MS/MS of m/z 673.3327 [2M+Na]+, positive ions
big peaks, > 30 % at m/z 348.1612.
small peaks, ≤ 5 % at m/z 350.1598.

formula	C17H27NO3S
fragments	348.1612 C17H27NNaO3S+
instrument	Bruker timsTOF Pro 2
collision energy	20 eV
ccs	270.6
